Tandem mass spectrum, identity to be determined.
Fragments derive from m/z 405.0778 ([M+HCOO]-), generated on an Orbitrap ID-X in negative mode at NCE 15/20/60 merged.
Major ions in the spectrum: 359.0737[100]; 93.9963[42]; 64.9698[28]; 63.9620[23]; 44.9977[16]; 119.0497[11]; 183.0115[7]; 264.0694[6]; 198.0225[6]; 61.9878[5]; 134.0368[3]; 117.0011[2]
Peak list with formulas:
359.0737 C14H19N2O5S2-; 93.9963 CH4NO2S-; 64.9698 HO2S-
Detected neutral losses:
CH2O2 (formic acid from the adduct) to 359.0737
Predicted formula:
C14H20N2O5S2
Suggested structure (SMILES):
CNS(=O)(=O)C1CCN(S(=O)(=O)c2cccc3c2OCC3)CC1
